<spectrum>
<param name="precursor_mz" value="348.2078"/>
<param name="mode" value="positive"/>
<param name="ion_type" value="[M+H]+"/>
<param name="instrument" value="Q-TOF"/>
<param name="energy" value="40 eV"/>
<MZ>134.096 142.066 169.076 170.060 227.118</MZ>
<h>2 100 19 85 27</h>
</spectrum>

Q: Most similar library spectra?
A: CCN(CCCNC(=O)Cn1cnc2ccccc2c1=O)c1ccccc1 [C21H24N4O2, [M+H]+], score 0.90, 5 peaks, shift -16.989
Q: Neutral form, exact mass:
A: 347.1998
Q: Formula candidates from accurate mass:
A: C22H25N3O (+2.2 ppm), C12H26FN9S (-3.1 ppm), C14H29N5O3S (+4.1 ppm), C19H29N3OS (-7.5 ppm), C16H30ClN3O3 (+8.5 ppm); 26 CHNOPSFCl formulas within 10 ppm
Q: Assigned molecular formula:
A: C22H25N3O
Q: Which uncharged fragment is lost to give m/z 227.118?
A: C8H11N
Q: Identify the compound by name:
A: N-{3-[ethyl(phenyl)amino]propyl}-2-(quinolin-8-yl)acetamide
Q: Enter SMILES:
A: CCN(CCCNC(=O)Cc1cccc2cccnc12)c1ccccc1
